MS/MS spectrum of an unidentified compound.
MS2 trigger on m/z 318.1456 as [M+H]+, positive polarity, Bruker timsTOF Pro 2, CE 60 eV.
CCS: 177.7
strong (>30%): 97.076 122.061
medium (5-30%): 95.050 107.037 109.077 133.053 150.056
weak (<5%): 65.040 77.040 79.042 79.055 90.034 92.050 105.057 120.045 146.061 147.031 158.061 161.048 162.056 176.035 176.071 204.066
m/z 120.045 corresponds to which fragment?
C7H6NO+
Neutral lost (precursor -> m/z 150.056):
C8H12N2O2
What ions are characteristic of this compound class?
77.040 = phenyl
Proposed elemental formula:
C16H19N3O4
Substructures:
carboxylic acid, amide, methoxy, benzene ring, pyrazole
Canonical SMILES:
COc1ccc(NC(=O)CCn2nc(C)cc2C)c(C(=O)O)c1
